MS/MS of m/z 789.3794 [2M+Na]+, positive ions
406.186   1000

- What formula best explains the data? C20H25N5O3
- Instrument: Bruker timsTOF Pro 2
- Collision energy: 20 eV
- Collision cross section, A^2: 269.2
